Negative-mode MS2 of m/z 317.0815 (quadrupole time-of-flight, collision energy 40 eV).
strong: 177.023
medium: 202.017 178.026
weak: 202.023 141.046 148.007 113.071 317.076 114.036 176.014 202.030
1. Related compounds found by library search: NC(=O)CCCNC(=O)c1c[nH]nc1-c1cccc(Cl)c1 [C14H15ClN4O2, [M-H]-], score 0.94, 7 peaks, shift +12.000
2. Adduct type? [M-H]-
3. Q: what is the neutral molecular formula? C15H15ClN4O2
4. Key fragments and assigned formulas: 202.017 C10H5ClN3-, 177.023 C9H6ClN2-
5. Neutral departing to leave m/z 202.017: C5H9NO2
6. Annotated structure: c1(Cl)cccc(-c2n[nH]cc2C(=O)NCC2CCC(=O)N2)c1
